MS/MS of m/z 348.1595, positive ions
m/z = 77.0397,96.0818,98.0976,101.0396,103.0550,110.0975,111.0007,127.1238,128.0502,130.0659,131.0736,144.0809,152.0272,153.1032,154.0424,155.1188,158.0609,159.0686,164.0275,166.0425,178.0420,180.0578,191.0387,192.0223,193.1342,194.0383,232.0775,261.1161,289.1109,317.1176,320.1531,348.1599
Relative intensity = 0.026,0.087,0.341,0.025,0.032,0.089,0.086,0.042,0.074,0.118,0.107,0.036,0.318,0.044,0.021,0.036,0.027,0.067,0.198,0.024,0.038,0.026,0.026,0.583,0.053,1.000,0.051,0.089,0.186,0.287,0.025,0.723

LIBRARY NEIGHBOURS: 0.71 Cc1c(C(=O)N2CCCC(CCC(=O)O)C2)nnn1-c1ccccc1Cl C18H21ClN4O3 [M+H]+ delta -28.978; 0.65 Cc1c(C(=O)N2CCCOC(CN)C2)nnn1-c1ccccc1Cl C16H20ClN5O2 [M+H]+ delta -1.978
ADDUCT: [M+H]+
FORMULA: C17H22ClN5O
NAME: ({1-[1-(2-chlorophenyl)-5-methyl-1H-1,2,3-triazole-4-carbonyl]piperidin-4-yl}methyl)(methyl)amine
SMILES: C1(CNC)CCN(C(=O)c2nnn(-c3ccccc3Cl)c2C)CC1
INSTRUMENT: Bruker timsTOF Pro 2
COLLISION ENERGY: stepped 20/40/60 eV
CCS: 182.7
